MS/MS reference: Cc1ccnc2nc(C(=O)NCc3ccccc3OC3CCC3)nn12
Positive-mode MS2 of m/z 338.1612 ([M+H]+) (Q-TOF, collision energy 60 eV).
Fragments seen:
major (> 30 %): [77.039	91.054	105.070	107.049	161.046]
moderate (5–30 %): [79.055	93.045	103.055	106.041	119.049	128.063	131.050	132.056	133.065	145.065	146.073]
